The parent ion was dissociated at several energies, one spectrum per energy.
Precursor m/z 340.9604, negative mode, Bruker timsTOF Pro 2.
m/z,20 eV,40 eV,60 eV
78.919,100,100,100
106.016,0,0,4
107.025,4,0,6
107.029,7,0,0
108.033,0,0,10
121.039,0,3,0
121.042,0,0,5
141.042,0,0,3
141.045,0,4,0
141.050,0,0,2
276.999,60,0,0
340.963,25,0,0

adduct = [M-H]-
formula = C12H11BrN2O3S
smiles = COc1ccnc(NS(=O)(=O)c2ccccc2Br)c1
